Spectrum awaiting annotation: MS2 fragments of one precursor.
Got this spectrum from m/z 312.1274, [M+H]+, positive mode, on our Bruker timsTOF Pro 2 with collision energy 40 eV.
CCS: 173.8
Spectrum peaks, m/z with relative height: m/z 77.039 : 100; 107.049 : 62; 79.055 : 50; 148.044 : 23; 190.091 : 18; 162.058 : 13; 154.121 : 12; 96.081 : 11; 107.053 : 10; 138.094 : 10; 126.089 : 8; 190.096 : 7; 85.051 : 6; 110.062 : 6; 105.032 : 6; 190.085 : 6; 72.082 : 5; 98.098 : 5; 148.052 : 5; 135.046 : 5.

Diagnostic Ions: 77.039 = phenyl
Formula: C15H21NO4S
Rdbe: 6
Groups: amide; benzene ring
Smiles: CCCN(C(=O)COc1ccccc1)C1CCS(=O)(=O)C1
